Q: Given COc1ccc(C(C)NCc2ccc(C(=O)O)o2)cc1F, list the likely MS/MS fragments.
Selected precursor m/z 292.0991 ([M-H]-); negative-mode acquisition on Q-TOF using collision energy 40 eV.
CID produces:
(75.024, 12)
(105.034, 7)
(110.017, 45)
(125.041, 48)
(135.025, 19)
(136.021, 8)
(137.041, 12)
(138.049, 29)
(152.052, 100)
(164.052, 12)
(175.044, 17)
(190.068, 24)
(193.054, 21)
(198.056, 7)
(218.063, 37)
(232.078, 10)
